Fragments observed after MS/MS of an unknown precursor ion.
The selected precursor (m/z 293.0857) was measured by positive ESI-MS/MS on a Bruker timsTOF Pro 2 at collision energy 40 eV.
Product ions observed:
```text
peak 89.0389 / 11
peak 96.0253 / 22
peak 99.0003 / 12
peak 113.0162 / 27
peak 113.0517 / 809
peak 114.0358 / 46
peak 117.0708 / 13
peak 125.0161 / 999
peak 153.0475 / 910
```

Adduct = [M+H]+
Formula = C15H14ClFN2O
Smiles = CC(C)(C(=O)Nc1ccncc1F)c1ccc(Cl)cc1
